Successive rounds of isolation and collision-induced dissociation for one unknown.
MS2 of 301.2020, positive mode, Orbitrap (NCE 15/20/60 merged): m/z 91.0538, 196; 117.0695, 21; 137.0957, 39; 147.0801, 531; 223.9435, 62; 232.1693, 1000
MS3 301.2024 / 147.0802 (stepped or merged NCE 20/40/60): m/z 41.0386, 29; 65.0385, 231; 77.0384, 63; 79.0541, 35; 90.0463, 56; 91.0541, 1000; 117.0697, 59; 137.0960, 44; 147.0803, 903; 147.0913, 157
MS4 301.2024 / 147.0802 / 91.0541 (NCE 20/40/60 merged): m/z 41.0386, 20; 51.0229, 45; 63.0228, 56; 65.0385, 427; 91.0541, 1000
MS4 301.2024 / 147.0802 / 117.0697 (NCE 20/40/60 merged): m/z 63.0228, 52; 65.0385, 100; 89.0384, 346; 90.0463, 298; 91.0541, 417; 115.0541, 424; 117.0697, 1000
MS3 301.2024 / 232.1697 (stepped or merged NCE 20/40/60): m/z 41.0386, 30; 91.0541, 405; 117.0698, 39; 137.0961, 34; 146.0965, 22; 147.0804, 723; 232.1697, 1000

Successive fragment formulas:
C17H25N4O+, minus C7H14N4 gives C10H11O+, minus C3H4O gives C7H7+
C17H25N4O+, minus C7H14N4 gives C10H11O+, minus CH2O gives C9H9+
C17H25N4O+, minus C2H3N3 gives C15H22NO+
Q: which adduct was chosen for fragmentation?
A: [M+H]+
Q: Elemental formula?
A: C17H24N4O
Q: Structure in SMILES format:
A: CCCc1ccc(C(=O)NC(Cn2ccnn2)C(C)C)cc1
